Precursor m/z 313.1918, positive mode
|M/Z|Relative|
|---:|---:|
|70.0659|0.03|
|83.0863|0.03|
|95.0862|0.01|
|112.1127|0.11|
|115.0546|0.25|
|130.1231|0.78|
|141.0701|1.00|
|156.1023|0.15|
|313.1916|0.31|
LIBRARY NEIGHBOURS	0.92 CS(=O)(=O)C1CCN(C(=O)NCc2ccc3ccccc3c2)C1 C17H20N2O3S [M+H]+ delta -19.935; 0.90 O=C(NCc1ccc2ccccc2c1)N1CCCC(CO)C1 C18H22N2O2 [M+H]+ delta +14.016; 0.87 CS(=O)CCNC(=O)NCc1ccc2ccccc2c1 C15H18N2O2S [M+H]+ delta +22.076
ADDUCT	[M+H]+
NEUTRAL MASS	312.1838
CANDIDATE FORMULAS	C19H24N2O2 (+2.4 ppm), C17H29O3P (-2.9 ppm), C12H29FN4S2 (+8.8 ppm); 26 CHNOPSFCl formulas within 10 ppm
FORMULA	C19H24N2O2
RDBE	9
SMILES	CC1(CO)CCN(C(=O)NCc2ccc3ccccc3c2)CC1
INSTRUMENT	Bruker timsTOF Pro 2
COLLISION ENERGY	20/40/60 eV combined
CCS	181.2
